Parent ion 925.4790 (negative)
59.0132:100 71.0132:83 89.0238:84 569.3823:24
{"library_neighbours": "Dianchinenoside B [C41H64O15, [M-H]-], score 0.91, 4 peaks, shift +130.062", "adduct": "[M-H]-", "formula": "C47H74O18", "precursor_ion": "C47H73O18-", "diagnostic_ions": "59.0132 = acetate or sugar cross-ring ion", "class": "Organic oxygen compounds / Organooxygen compounds", "groups": "carboxylic acid; ester; alcohol; glycoside", "name": "Chikusetsusaponin-Ib", "smiles": "CC1(C)CCC2(C(=O)O)CCC3(C)C(=CCC4C5(C)CCC(OC6OC(C(=O)OC7OC(CO)C(O)C(O)C7O)C(OC7OC(CO)C(O)C7O)C(O)C6O)C(C)(C)C5CCC43C)C2C1", "instrument": "Orbitrap ID-X", "collision_energy": "NCE 20/45/60 merged"}
